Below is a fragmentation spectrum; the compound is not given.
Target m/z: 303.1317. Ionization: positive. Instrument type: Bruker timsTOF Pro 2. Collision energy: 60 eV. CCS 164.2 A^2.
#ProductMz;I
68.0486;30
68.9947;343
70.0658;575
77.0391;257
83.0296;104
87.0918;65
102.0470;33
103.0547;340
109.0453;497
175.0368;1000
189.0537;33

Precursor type [M+H]+; M(neutral) = 303.1317 - 1.0073 = 302.1244 Da.
formula_candidates=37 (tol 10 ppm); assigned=C14H17F3N2O2; error=+0.7 ppm; rdbe=6
The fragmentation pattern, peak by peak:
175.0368 C8H6F3O+, loss of C6H12N2O
103.0547 C8H7+, loss of C6H11F3N2O2
77.0391 C6H5+, loss of C8H13F3N2O2; phenyl
70.0658 C4H8N+, loss of C10H10F3NO2; pyrrolinium (proline/pyrrolidine immonium)
68.9947 CF3+, loss of C13H18N2O2
Substructures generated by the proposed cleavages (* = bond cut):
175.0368 *Cc1ccc(OC(F)(F)F)cc1
103.0547 *CCc1ccc(*)cc1
77.0391 *c1ccc(*)cc1
68.9947 *C(F)(F)F
Assigned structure NC1CCN(C(=O)CCc2ccc(OC(F)(F)F)cc2)C1; molecular formula C14H17F3N2O2.
Exact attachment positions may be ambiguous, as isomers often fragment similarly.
